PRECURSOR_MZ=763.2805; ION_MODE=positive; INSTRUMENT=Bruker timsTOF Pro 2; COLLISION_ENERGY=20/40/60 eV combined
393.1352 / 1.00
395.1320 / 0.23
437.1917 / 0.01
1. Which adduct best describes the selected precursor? [2M+Na]+
2. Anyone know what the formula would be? C21H23ClN2O2
